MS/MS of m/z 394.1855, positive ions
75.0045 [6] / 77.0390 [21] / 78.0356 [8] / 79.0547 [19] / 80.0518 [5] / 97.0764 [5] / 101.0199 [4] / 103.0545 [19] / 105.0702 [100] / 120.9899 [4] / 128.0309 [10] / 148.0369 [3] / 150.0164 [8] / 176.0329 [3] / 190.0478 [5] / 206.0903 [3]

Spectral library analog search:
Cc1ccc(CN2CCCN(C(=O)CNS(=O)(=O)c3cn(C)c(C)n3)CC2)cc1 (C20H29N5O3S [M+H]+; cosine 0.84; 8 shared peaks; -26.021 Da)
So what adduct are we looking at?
[M+H]+
Elemental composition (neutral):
C19H22F3N5O
Substructure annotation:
amide, tertiary amine, benzene ring, piperazine, trifluoromethyl
Molecular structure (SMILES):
O=C(c1nnn(C2CC2)c1C(F)(F)F)N1CCN(CCc2ccccc2)CC1
Which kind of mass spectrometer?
Bruker timsTOF Pro 2
Collision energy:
60 eV
Collision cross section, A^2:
193.3
